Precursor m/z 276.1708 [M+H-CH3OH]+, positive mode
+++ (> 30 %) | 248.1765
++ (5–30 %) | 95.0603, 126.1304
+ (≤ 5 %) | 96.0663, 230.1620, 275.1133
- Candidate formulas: C16H25N3O3 (+0.5 ppm), C14H27F2N3S (+1.2 ppm), C14H30NO4P (-4.9 ppm), C9H22FN9O2 (+5.5 ppm), C16H25F4N (-8.4 ppm); 14 CHNOPSFCl formulas within 10 ppm
- Predicted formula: C16H25N3O3
- Annotated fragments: 248.1765 C14H22N3O+; 95.0603 C5H7N2+
- Enter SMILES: C1(CC)CCC(NC(=O)C(C)n2cccn2)(C(=O)OC)CC1
- Instrument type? Bruker timsTOF Pro 2
- Energy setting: 20 eV
- Collision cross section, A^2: 166.7
